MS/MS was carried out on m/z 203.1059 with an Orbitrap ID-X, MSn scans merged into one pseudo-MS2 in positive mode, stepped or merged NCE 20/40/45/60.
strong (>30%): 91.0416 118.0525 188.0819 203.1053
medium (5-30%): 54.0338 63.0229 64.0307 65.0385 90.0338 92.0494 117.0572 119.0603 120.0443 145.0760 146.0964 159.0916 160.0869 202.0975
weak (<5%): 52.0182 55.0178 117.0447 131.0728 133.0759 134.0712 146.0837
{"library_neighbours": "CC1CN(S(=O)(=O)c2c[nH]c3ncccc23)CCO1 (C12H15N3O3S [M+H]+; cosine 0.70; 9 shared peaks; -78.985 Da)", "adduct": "[M]+", "formula": "C11H13N3O", "neutral_losses": "CH3 (a methyl radical) to 188.0819", "class": "Benzenoids > Benzene and substituted derivatives > Aniline and substituted anilines", "smiles": "CC1CC(=O)NN=C1c1ccc(N)cc1"}
